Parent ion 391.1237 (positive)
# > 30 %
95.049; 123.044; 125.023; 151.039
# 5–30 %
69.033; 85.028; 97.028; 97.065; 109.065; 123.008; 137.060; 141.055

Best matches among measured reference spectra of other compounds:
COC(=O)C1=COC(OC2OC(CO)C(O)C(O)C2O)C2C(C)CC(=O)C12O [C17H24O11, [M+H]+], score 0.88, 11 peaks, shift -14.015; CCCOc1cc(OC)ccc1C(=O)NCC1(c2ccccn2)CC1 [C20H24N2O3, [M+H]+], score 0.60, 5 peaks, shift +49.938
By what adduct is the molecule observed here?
[M+H]+
Which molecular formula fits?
C16H22O11
Annotated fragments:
151.039 C8H7O3+; 125.023 C6H5O3+; 123.044 C7H7O2+; 95.049 C6H7O+; 85.028 C4H5O2+
What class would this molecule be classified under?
Organic oxygen compounds / Organooxygen compounds
Structure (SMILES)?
C12C(C)OC(=O)CC1C(C(=O)O)=COC2OC1OC(CO)C(O)C(O)C1O
Which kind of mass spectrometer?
Orbitrap ID-X
CE:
NCE 60
